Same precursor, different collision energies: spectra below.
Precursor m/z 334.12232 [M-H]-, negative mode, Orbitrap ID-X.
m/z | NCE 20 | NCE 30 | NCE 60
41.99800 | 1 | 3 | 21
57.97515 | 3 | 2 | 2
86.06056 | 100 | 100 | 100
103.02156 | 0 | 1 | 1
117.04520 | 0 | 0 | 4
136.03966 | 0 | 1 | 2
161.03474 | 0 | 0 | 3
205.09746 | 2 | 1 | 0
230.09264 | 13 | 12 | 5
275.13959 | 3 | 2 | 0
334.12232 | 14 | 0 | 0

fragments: 86.06056 C4H8NO-; 41.99800 CNO-
formula: C16H21N3O3S
smiles: CC(C)C(=O)NC(=S)Nc1ccccc1C(=O)N1CCOCC1
